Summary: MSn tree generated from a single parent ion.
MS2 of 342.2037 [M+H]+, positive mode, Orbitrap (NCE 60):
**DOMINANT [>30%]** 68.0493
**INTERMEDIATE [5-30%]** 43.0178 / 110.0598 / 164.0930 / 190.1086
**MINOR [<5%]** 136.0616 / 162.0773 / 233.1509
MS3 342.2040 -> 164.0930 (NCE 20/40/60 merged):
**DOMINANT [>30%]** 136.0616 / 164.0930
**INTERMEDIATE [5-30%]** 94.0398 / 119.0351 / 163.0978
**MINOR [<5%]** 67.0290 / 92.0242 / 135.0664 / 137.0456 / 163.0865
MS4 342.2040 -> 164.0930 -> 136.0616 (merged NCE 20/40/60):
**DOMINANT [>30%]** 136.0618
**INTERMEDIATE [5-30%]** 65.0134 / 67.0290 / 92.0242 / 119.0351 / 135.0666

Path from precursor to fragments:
C17H24N7O+ -(C10H14N2O)-> C7H10N5+ -(C2H4)-> C5H6N5+
1. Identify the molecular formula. C17H23N7O
2. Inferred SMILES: N1(c2ncnc3c2ncn3CC)CCN(Cc2c(C)noc2C)CC1
3. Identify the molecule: 6-{4-[(3,5-dimethyl-1,2-oxazol-4-yl)methyl]piperazin-1-yl}-9-ethyl-9H-purine
